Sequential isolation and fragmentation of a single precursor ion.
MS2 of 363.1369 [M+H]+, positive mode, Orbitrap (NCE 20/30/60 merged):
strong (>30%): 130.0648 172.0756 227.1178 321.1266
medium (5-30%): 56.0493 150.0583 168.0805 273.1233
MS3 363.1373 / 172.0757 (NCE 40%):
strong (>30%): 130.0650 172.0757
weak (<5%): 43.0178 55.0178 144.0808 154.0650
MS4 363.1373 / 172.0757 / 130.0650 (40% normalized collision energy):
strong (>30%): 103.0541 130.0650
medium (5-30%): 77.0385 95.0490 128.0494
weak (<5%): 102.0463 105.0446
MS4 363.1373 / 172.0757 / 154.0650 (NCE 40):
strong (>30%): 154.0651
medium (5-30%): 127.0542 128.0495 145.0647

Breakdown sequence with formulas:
C18H23N2O4S+, minus C7H13NO3S gives C11H10NO+, minus C2H2O gives C9H8N+
C18H23N2O4S+, minus C7H13NO3S gives C11H10NO+, minus H2O gives C11H8N+
Formula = C18H22N2O4S
Class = Carboxylic acids and derivatives / Amino acids, peptides, and analogues
Smiles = c1ccc2c(C(C)=O)cn(CCC(=O)NC(CCSC)C(=O)O)c2c1
Name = (2S)-2-[3-(3-acetylindol-1-yl)propanoylamino]-4-methylsulfanylbutanoic acid
